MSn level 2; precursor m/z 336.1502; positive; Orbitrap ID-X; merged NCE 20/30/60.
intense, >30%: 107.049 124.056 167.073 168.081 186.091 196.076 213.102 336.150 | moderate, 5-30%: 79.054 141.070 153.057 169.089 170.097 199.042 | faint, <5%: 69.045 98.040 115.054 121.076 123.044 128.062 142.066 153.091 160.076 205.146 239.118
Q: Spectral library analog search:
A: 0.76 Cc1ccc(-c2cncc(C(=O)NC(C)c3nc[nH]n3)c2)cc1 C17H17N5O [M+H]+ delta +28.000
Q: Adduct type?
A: [M+H]+
Q: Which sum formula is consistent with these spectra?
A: C20H18FN3O
Q: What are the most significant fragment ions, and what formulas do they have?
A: 213.102 C13H13N2O+, 196.076 C13H10NO+, 170.097 C12H12N+, 168.081 C12H10N+, 167.073 C12H9N+, 153.057 C11H7N+, 124.056 C7H7FN+, 79.054 C6H7+
Q: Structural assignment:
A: Cc1cccc(-c2cncc(C(=O)NC(C)c3ncccc3F)c2)c1
